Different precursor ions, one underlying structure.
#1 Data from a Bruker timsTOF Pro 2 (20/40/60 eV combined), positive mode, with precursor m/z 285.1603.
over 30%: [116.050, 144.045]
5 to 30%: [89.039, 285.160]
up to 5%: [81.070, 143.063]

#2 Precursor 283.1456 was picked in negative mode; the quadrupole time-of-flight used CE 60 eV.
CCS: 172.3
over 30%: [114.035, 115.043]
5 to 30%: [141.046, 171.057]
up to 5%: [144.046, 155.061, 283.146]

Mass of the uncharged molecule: 284.1530 from 285.1603 as [M+H]+, 284.1529 from 283.1456 as [M-H]-.
Formula: C17H20N2O2. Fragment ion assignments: from the [M-H]- precursor, 171.057 C10H7N2O-; 155.061 C10H7N2-; 141.046 C9H5N2-; 115.043 C8H5N-; 114.035 C8H4N-. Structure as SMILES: [nH]1ccc2ccc(C(=O)N3CCOC4CCCCC43)cc12.
